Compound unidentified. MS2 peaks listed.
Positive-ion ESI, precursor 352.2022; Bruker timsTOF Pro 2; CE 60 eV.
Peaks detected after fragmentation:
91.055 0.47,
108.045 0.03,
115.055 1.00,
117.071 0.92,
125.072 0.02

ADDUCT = [M+H]+
NEUTRAL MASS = 351.1947
FORMULA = C21H25N3O2
RDBE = 11
SMILES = CC(=O)NCc1cc(OC2CCN(CC=Cc3ccccc3)C2)ccn1
